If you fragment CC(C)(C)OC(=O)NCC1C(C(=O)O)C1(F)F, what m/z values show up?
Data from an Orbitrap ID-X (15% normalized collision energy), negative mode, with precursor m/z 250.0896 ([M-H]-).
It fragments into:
LESS ABUNDANT (5-30%) at m/z 73.0652 [C4H9O-]; 112.0198; 176.0156.
ABUNDANT (above 30% of base peak) at m/z 41.9980 [CNO-]; 132.0258; 206.0988; 250.0886 [C10H14F2NO4-].
